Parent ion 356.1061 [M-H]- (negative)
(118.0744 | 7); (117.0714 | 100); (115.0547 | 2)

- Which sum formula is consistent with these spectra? C20H20ClNO3
- Assign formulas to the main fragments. 117.0714 C9H9-
- Output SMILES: Cc1cc(Cl)c(C(=O)N2CC(C(=O)O)C(c3ccccc3)C2)cc1C
- What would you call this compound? rac-(3R,4R)-1-(2-chloro-4,5-dimethylbenzoyl)-4-phenylpyrrolidine-3-carboxylic acid
- Instrument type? Bruker timsTOF Pro 2
- CE: 40 eV
- Collision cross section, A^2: 190.4
